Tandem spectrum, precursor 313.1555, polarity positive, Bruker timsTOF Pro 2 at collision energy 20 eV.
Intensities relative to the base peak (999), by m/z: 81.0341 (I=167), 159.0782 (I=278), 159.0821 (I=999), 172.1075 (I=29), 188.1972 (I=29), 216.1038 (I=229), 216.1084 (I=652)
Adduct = [M+H]+
Neutral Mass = 312.1474
Formula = C18H20N2O3
Rdbe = 10
Groups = amide, benzene ring, furan
Smiles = O=C(CNC(=O)c1ccc2c(c1)CCCC2)NCc1ccco1
